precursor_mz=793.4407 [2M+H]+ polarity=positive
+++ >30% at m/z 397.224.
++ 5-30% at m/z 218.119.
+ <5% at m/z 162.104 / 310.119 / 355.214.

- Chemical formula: C22H28N4O3
- Formula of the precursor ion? C44H57N8O6+
- List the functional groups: amide; benzene ring; pyrrolidine
- Candidate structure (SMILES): Cc1nnc(C23CCC2CCN3C(=O)c2ccc(C(=O)NCC(C)(C)C)cc2)o1
- Instrument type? Bruker timsTOF Pro 2
- Collision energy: 40 eV
- CCS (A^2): 287.9
